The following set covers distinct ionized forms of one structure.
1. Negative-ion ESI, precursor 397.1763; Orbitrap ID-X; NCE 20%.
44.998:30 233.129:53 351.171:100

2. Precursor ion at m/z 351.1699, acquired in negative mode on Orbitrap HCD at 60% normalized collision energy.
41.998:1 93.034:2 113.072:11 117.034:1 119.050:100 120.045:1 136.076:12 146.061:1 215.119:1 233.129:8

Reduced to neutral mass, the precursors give 352.1781 from 397.1763 as [M+HCOO]-, 352.1772 from 351.1699 as [M-H]-.
{"formula": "C21H24N2O3", "fragments": "from the [M+HCOO]- precursor, 351.171 C21H23N2O3-; 233.129 C13H17N2O2-", "smiles": "CC(NC(=O)C1CCCN1C(=O)Cc1ccccc1)c1cccc(O)c1"}
